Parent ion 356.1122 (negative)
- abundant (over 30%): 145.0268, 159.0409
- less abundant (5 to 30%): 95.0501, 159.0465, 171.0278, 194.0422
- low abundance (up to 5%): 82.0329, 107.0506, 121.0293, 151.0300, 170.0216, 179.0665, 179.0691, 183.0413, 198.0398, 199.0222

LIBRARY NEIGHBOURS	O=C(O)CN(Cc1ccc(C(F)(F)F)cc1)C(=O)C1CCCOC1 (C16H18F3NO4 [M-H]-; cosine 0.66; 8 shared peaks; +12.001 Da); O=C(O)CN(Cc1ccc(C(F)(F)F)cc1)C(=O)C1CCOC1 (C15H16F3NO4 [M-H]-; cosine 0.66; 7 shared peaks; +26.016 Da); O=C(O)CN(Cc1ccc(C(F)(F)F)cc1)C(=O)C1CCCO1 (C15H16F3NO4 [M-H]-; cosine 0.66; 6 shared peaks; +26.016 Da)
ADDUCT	[M-H]-
CANDIDATE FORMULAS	C9H20ClF4N5O3 (+1.1 ppm), C14H19F4NO5 (-1.3 ppm), C17H18F3NO4 (+1.9 ppm), C12H25ClFN5S2 (-8.2 ppm); 76 CHNOPSFCl formulas within 10 ppm
FORMULA	C17H18F3NO4
FRAGMENTS	194.0422 C10H6F2NO-; 159.0409 C8H6F3-; 145.0268 C7H4F3-; 95.0501 C6H7O-
SMILES	O=C(O)CN(Cc1ccc(C(F)(F)F)cc1)C(=O)C1CC2CCC1O2
INSTRUMENT	Bruker timsTOF Pro 2
COLLISION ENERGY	60 eV
CCS	183.7
